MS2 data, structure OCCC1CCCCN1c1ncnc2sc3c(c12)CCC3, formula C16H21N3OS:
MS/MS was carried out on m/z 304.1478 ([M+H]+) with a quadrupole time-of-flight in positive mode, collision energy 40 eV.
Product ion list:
95.086: 0.10 [C7H11+]; 175.033: 0.11 [C9H7N2S+]; 191.052: 0.10; 192.060: 0.68 [C9H10N3S+]; 204.060: 0.96 [C10H10N3S+]; 274.138: 0.15 [C15H20N3S+]; 286.138: 0.23 [C16H20N3S+]; 304.148: 1.00 [C16H22N3OS+]
